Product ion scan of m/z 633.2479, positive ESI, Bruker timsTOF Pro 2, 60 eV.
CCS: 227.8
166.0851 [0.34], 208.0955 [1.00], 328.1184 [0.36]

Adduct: [2M+Na]+
Formula: C13H23NO5S
Fragments: 208.0955 C9H15NNaO3+; 166.0851 C9H12NO2+
Smiles: CC(C)(C)S(=O)(=O)CC(=O)N1CCC(CC(=O)O)CC1
